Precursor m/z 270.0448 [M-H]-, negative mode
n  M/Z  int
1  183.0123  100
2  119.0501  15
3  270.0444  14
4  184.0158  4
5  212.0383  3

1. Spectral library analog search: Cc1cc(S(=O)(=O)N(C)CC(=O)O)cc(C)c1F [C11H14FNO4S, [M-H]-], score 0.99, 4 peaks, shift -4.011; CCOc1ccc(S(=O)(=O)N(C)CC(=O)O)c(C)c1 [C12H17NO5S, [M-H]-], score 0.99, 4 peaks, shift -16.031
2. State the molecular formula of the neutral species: C11H13NO5S
3. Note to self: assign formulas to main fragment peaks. 183.0123 C8H7O3S-, 119.0501 C8H7O-
4. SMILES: CN(CC(=O)O)S(=O)(=O)c1ccc2c(c1)CCO2
5. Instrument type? Bruker timsTOF Pro 2
6. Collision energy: 20/40/60 eV combined
7. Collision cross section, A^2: 162.5
